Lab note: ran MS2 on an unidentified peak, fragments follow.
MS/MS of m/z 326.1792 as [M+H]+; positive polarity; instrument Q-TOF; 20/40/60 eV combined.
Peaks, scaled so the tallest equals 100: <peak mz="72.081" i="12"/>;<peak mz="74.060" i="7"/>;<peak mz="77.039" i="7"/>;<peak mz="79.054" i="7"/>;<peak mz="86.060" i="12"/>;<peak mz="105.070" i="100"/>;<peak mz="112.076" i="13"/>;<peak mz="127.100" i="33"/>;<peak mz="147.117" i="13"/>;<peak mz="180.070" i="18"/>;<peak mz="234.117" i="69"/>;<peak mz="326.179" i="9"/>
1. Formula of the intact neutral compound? C17H27NO3S
2. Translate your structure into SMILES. Cc1ccccc1C(C)(C)CNC(=O)C(C)S(=O)(=O)C(C)C
